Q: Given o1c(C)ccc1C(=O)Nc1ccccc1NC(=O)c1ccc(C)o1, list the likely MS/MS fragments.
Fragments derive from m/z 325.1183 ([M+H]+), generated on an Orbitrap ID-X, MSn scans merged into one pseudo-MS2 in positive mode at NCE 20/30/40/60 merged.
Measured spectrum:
43.018 (4), 51.023 (2), 53.039 (63), 65.038 (3), 91.054 (2), 92.049 (3), 103.042 (5), 109.028 (100), 119.060 (4), 129.057 (3), 155.060 (3), 156.068 (21), 157.076 (28), 171.092 (3), 199.087 (58), 243.077 (3)
